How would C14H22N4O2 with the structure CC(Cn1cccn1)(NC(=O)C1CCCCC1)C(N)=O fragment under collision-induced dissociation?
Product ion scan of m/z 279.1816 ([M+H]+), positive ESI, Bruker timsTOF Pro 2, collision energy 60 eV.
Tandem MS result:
83.0861(100) <C6H11+>
107.0608(32) <C6H7N2+>
124.0870(30) <C6H10N3+>
95.0860(15) <C7H11+>
81.0453(15) <C4H5N2+>
97.0766(12) <C5H9N2+>
69.0454(9) <C3H5N2+>
84.0452(7) <C4H6NO+>
80.0500(5) <C5H6N+>
110.0966(4) <C7H12N+>
109.0640(3) <C7H9O+>
85.0288(3)
95.0597(2) <C5H7N2+>
96.0689(2) <C5H8N2+>
67.0558(2) <C5H7+>
